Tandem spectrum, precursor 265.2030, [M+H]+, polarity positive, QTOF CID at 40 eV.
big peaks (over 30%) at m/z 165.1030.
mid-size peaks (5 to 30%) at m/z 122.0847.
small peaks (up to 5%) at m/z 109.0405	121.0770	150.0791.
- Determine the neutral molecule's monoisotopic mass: 264.1950
- Which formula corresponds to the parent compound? C14H24N4O
- Tentative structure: CC(C)(C)c1cc(C(=O)N(C)C2CCNC2)n(C)n1
